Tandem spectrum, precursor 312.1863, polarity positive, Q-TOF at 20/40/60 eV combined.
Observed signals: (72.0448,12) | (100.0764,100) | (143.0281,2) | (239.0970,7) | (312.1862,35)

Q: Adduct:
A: [M+H]+
Q: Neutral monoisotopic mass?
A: 311.1780
Q: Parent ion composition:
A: C14H26N5OS+
Q: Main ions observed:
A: 239.0970 C10H15N4OS+, 100.0764 C5H10NO+, 72.0448 C3H6NO+
Q: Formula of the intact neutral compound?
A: C14H25N5OS
Q: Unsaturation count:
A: 5
Q: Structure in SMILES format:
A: CCN(CC)C(=O)N1CCN(c2nc(C(C)C)ns2)CC1
